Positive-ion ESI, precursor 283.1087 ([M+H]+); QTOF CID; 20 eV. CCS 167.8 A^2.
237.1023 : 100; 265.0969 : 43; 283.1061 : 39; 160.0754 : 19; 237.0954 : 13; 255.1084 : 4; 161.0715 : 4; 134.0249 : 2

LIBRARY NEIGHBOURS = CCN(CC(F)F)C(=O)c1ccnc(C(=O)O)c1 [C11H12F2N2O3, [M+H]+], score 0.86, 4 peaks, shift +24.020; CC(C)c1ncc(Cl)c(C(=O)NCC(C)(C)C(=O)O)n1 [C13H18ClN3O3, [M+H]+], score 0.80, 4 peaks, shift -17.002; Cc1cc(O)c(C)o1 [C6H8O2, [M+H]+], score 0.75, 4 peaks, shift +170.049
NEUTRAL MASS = 282.1004
FORMULA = C16H14N2O3
FRAGMENTS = 265.0969 C16H13N2O2+; 237.1023 C15H13N2O+; 161.0715 C9H9N2O+; 160.0754 C10H10NO+
RDBE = 11
SMILES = c1cc(C(=O)O)ncc1C(=O)N1c2ccccc2CC1C
